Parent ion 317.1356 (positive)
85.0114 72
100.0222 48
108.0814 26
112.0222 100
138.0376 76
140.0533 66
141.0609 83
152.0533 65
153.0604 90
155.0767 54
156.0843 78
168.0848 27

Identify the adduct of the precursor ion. [M+H]+. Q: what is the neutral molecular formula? C14H24N2O2S2. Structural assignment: CC(C)(C)c1nc(CCNS(=O)(=O)CC2CCC2)cs1. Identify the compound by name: N-[2-(2-tert-butyl-1,3-thiazol-4-yl)ethyl]-1-cyclobutylmethanesulfonamide. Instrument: Bruker timsTOF Pro 2. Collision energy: 60 eV. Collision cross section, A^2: 173.0.
